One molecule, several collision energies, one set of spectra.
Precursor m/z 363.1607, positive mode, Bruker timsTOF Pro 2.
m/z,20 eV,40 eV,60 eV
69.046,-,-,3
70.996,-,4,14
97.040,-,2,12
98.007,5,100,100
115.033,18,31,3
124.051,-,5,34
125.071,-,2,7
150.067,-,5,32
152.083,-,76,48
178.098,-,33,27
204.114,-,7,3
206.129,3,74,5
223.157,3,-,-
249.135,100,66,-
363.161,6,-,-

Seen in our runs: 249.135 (C12H17N4O2+) tops the low-energy scan, 98.007 (C4H4NS+) tops the high-energy scan.
{"adduct": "[M+H]+", "formula": "C16H22N6O2S", "smiles": "CCn1ccnc(N2CCC(NC(=O)NCc3cscn3)CC2)c1=O"}
